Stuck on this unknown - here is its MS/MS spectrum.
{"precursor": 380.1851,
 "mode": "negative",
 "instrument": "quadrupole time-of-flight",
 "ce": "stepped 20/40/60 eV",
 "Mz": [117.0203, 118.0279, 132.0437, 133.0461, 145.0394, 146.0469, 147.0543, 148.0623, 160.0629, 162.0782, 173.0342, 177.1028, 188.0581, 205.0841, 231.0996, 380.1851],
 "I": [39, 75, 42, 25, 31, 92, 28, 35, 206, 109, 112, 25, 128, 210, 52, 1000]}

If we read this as [M-H]-, the neutral should be 380.1851 + 1.0073 = 381.1924 Da.
Of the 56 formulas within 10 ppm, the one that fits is C19H23N7O2 (+2.8 ppm, RDBE 12).
MS2 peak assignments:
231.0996 C10H11N6O-, loss of C9H11NO
205.0841 C8H9N6O-, loss of C11H13NO
188.0581 C8H6N5O-, loss of C11H16N2O
162.0782 C7H8N5-, loss of C12H14N2O2
160.0629 C7H6N5-, loss of C12H16N2O2
146.0469 C6H4N5-, loss of C13H18N2O2
132.0437 C8H6NO-, loss of C11H16N6O
118.0279 C7H4NO-, loss of C12H18N6O
117.0203 C5HN4-, loss of C14H21N3O2
Pretty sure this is N-[1-(2-methoxyphenyl)pyrrolidin-3-yl]-2-[methyl(7H-purin-6-yl)amino]acetamide, C19H23N7O2, SMILES COc1ccccc1N1CCC(NC(=O)CN(C)c2ncnc3nc[nH]c23)C1.
